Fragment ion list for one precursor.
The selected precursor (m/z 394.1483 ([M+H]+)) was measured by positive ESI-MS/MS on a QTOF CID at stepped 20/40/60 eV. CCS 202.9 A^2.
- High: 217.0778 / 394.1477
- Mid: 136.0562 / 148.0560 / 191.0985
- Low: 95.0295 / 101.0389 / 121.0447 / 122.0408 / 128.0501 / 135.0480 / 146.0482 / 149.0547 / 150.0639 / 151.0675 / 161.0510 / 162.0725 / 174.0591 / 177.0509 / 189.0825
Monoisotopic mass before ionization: 393.1401. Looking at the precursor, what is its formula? C21H18F2N5O+. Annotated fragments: 217.0778 C12H10FN2O+. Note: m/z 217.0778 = C12H10FN2O+. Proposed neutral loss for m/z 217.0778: C9H8FN3. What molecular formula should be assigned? C21H17F2N5O. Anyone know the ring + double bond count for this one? 15. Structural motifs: amide; benzene ring; pyrazole; aryl fluoride. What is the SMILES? Cc1nn(-c2ccc(F)cc2)c(C)c1C(=O)Nc1cnn(-c2ccccc2F)c1.
